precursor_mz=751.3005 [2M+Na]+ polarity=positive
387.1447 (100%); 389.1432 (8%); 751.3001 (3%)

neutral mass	364.1554
formula	C19H25ClN2O3
fragments	387.1447 C19H25ClN2NaO3+
instrument	Bruker timsTOF Pro 2
collision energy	20 eV
ccs	272.3
